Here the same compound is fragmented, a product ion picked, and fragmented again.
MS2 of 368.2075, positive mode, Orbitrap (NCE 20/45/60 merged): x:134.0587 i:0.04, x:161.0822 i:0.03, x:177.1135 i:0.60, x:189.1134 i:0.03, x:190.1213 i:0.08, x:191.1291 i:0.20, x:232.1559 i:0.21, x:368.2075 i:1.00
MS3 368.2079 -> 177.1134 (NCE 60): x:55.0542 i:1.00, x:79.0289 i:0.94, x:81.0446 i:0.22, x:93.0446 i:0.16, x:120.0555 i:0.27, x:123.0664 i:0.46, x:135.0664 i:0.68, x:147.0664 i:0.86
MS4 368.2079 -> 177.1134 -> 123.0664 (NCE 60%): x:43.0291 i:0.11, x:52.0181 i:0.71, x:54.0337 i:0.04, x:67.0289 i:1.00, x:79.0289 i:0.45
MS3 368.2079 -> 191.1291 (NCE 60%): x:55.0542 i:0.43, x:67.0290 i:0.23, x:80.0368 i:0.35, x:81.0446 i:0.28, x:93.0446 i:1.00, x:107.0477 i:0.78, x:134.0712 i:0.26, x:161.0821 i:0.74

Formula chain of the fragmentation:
C20H26N5O2+ -(C11H13NO2)-> C9H13N4+ -(C4H6)-> C5H7N4+
C20H26N5O2+ -(C10H11NO2)-> C10H15N4+
Q: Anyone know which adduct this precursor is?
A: [M+H]+
Q: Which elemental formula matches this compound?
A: C20H25N5O2
Q: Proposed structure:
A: CCC1CN2C=NC(N3CCN(C(=O)COc4ccccc4)CC3)=CC2=N1
Q: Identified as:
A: 1-(4-{2-ETHYL-2H,3H-IMIDAZO[1,2-C]PYRIMIDIN-7-YL}PIPERAZIN-1-YL)-2-PHENOXYETHAN-1-ONE
